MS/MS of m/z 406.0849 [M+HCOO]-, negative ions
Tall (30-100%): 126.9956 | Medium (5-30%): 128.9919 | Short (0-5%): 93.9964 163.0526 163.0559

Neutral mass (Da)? 361.0863. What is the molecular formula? C14H20ClN3O4S. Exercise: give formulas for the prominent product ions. 126.9956 C6H4ClO-, 93.9964 CH4NO2S-. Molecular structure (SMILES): CS(=O)(=O)N1CCN(C(=O)NCCOc2cccc(Cl)c2)CC1. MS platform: Bruker timsTOF Pro 2. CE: 60 eV. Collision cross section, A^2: 193.1.
